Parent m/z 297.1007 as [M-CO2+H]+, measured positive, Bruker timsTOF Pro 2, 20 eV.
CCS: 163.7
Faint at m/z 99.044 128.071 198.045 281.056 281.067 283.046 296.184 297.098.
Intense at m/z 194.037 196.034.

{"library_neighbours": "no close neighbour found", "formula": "C15H17ClN2O5", "smiles": "C1C(=O)N(c2ccccc2Cl)CC1NC(=O)C(C)(OC)C(=O)O"}
